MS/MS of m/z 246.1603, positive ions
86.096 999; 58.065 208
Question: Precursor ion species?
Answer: [M+H]+
Question: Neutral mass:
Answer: 245.1528
Question: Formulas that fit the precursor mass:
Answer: C14H19N3O (+0.9 ppm), C11H20FN3O2 (-3.8 ppm)
Question: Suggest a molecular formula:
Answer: C14H19N3O
Question: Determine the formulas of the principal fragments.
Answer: 86.096 C5H12N+; 58.065 C3H8N+
Question: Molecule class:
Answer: Oxadiazoles
Question: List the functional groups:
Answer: tertiary amine; benzene ring
Question: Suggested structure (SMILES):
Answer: CCN(CC)CCc1nc(-c2ccccc2)no1
Question: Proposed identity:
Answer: Oxolamine
Question: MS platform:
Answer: Orbitrap ID-X
Question: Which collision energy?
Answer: 60% (normalized)
